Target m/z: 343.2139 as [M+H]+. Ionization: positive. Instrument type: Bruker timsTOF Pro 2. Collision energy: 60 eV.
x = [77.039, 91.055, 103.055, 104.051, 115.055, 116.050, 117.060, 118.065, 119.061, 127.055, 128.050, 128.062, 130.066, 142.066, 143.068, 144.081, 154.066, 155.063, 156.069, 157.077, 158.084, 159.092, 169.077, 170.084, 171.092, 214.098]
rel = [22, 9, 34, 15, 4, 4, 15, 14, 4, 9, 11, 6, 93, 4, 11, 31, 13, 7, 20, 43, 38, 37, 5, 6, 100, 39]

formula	C19H26N4O2
smiles	COC1CN(C(=O)NCc2cn(-c3ccccc3)nc2C)CCC1C
